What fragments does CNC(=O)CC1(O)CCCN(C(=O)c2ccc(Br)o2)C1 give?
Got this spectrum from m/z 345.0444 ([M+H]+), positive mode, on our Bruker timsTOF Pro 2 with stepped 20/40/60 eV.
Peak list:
strong, 30-100%	172.924 [C5H2BrO2+], 327.034 [C13H16BrN2O3+]
medium, 5-30%	138.091 [C8H12NO+], 345.044 [C13H18BrN2O4+], 116.934 [C3H2Br+], 181.097 [C9H13N2O2+], 137.108 [C8H13N2+], 81.069 [C6H9+], 269.997, 267.997 [C11H11BrNO2+], 295.992 [C12H11BrNO3+], 199.108 [C9H15N2O3+], 110.097 [C7H12N+], 126.091 [C7H12NO+], 155.118 [C8H15N2O+]
